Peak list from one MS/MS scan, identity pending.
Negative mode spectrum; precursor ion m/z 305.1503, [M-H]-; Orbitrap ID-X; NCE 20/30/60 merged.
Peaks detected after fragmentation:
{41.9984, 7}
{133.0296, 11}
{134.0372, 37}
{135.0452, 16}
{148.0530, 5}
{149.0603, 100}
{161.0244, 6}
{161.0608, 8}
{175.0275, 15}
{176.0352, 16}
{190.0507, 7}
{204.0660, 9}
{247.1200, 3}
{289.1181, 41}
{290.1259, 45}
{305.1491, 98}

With [M-H]- as the ion type, we get M = 305.1503 + 1.0073 = 306.1576.
5 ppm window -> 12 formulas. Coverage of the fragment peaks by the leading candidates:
C16H22N2O4 -1.2 ppm, 100%
C10H23N6O3P +2.1 ppm, 85%
C9H22N8O2S -3.5 ppm, 67%
C9H19FN8O3 +3.8 ppm, 90%
C7H21F3N8S +4.5 ppm, 49%
C16H22N2O4 explains the most fragment signal, so it is taken as the formula (-1.2 ppm, 7 rings plus double bonds).
My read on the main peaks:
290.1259 C15H18N2O4-, loss of a methyl radical (CH3)
289.1181 C15H17N2O4-, loss of CH4
149.0603 C9H9O2-, loss of C7H12N2O2
135.0452 C8H7O2-, loss of C8H14N2O2
134.0372 C8H6O2-, loss of C8H15N2O2
Here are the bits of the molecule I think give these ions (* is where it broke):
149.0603 *C=Cc1ccc(O)c(OC)c1
135.0452 *C=Cc1ccc(O)c(O*)c1
134.0372 *C=Cc1ccc(O)c(O*)c1
On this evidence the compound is (E)-N-(4-acetamidobutyl)-3-(4-hydroxy-3-methoxyphenyl)prop-2-enamide (C16H22N2O4), SMILES COc1cc(C=CC(=O)NCCCCNC(C)=O)ccc1O.
